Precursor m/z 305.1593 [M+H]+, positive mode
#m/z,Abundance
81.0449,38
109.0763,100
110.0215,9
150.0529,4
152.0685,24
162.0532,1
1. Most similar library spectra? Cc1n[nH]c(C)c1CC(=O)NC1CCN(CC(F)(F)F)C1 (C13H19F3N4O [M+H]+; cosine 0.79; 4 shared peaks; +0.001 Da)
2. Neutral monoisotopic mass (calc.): 304.1511
3. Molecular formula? C13H19F3N4O
4. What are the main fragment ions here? 152.0685 C6H9F3N+, 150.0529 C6H7F3N+, 110.0215 C3H3F3N+, 109.0763 C6H9N2+, 81.0449 C4H5N2+
5. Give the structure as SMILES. CCn1ccc(CNC(=O)C2CCN(CC(F)(F)F)C2)n1
6. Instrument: Bruker timsTOF Pro 2
7. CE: 40 eV
8. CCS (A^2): 166.4
